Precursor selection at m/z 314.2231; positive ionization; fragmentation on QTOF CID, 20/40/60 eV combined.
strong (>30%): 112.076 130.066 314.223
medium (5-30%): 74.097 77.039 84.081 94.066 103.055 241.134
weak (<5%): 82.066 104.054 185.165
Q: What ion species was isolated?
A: [M+H]+
Q: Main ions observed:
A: 241.134 C15H17N2O+; 130.066 C9H8N+; 112.076 C6H10NO+; 103.055 C8H7+; 94.066 C6H8N+; 84.081 C5H10N+; 77.039 C6H5+; 74.097 C4H12N+
Q: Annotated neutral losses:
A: C4H11N (diethylamine) to 241.134
Q: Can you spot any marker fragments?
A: 84.081 = tetrahydropyridinium (piperidine type), 77.039 = phenyl
Q: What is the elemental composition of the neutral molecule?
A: C19H27N3O
Q: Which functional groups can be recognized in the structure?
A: amide; tertiary amine; nitrile; benzene ring; piperidine
Q: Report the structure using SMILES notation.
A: CCN(CC)C(=O)C1CCN(C(C)c2cccc(C#N)c2)CC1
